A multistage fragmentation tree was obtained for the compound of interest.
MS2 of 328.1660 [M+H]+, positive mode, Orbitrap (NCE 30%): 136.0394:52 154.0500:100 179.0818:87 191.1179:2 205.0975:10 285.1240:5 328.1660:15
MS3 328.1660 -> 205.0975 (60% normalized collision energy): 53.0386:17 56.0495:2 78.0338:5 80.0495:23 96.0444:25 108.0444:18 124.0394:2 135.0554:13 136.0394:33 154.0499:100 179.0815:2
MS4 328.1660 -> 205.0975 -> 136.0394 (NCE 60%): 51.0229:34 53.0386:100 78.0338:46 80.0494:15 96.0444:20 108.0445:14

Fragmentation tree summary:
C18H22N3O3+ -(C7H9NO)-> C11H13N2O2+ -(C4H7N)-> C7H6NO2+
Assigned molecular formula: C18H21N3O3. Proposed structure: COc1ccccc1N1CCN(C(=O)c2cccn(C)c2=O)CC1.
